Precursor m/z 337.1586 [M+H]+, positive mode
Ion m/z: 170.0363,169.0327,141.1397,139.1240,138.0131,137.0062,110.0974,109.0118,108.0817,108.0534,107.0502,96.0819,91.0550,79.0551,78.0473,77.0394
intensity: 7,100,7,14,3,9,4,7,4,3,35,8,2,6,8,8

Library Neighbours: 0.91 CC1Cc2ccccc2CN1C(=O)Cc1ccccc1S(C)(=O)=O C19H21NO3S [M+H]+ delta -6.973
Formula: C17H24N2O3S
Name: rac-1-[(3aR,6aS)-3a,5-dimethyl-octahydropyrrolo[3,4-c]pyrrol-2-yl]-2-(2-methanesulfonylphenyl)ethan-1-one
Smiles: CN1CC2CN(C(=O)Cc3ccccc3S(C)(=O)=O)CC2(C)C1
Instrument: Bruker timsTOF Pro 2
Collision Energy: 60 eV
Ccs: 174.2
